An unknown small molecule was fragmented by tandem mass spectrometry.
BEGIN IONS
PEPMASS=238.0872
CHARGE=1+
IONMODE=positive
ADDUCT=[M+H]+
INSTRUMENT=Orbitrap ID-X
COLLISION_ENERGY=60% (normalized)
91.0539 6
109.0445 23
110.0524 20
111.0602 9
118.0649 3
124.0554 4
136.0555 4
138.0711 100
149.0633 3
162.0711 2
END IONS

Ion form [M+H]+; neutral M computed as 238.0872 - 1.0073 = 237.0799.
8 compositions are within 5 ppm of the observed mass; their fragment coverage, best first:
C12H12FNO3 -0.8 ppm, 100%
C6H13FN5O2P +3.5 ppm, 95%
C10H14F3NS +0.1 ppm, 93%
Fragments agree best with C12H12FNO3, which has 7 rings plus double bonds and a -0.8 ppm error.
Top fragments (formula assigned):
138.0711 C8H9FN+, loss of C4H4O3
136.0555 C8H7FN+, loss of C4H6O3
124.0554 C7H7FN+, loss of C5H6O3
111.0602 C7H8F+, loss of C5H5NO3
110.0524 C7H7F+, loss of C5H6NO3
109.0445 C7H6F+, loss of C5H7NO3; fluorobenzyl
91.0539 C7H7+, loss of C5H6FNO3
Fragments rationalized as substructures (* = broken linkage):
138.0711 *CN(*)c1ccc(C)c(F)c1
136.0555 *CN(*)c1ccc(C)c(F)c1
124.0554 *N(*)c1ccc(C)c(F)c1
111.0602 *c1ccc(C)c(F)c1
Taken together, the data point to OC(=O)C1CC(=O)N(c2ccc(C)c(F)c2)C1 (C12H12FNO3).
